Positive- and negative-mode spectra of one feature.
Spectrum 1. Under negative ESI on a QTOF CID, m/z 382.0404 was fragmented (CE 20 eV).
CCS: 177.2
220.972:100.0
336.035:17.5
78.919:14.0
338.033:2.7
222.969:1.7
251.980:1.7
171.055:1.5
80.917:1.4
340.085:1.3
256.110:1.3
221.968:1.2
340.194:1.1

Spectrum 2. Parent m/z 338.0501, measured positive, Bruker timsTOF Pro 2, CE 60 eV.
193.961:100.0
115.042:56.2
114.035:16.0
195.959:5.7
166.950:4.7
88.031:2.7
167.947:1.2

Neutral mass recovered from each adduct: 337.0422 from 382.0404 as [M+HCOO]-, 337.0428 from 338.0501 as [M+H]+.
Give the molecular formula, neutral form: C14H16BrN3O2
Assign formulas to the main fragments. from the [M+HCOO]- precursor, 336.035 C14H15BrN3O2-, 220.972 C9H6BrN2-, 78.919 Br-
Propose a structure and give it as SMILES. CC1OCCN(Cc2ccc(C#N)cc2Br)C1C(N)=O
